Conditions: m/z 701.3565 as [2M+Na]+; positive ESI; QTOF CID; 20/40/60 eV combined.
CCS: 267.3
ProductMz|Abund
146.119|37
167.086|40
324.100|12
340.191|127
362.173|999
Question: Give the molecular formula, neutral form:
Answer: C21H25NO3
Question: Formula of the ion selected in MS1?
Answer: C42H50N2NaO6+
Question: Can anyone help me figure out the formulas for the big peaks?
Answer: 362.173 C21H25NNaO3+; 167.086 C13H11+; 146.119 C7H16NO2+
Question: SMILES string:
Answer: c1ccccc1C(C(=O)N1CCOC(COCC)C1)c1ccccc1
